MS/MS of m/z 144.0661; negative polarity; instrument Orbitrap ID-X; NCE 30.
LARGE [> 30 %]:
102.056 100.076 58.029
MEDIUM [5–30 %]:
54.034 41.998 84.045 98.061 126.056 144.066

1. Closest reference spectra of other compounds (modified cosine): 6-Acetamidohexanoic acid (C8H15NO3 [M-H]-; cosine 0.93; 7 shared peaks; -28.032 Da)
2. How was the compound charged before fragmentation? [M-H]-
3. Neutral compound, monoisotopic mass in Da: 145.0739
4. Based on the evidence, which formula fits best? C6H11NO3
5. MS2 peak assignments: 102.056 C4H8NO2-, 100.076 C5H10NO-, 58.029 C2H4NO-, 54.034 C3H4N-, 41.998 CNO-
6. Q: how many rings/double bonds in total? 2
7. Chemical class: Amino acids, peptides, and analogues
8. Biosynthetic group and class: Fatty acids; Fatty Acids and Conjugates
9. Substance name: 4-Acetamidobutyric acid
10. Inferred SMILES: CC(=O)NCCCC(=O)O
11. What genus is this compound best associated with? Homo
